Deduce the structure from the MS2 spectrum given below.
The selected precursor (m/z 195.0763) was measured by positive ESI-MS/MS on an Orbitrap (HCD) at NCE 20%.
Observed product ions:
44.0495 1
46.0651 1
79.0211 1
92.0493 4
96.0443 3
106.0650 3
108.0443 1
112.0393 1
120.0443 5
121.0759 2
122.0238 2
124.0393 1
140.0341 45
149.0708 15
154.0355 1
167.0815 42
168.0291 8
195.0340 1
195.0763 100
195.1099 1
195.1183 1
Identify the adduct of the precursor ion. [M+H]+
So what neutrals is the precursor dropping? CO (carbon monoxide) to 167.0815, CH2O2 (formic acid (or H2O + CO)) to 149.0708
Neutral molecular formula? C9H10N2O3
Identify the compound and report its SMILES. CN(C)C(=O)c1cccc(C(=O)O)n1
Title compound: 6-(dimethylcarbamoyl)pyridine-2-carboxylic acid
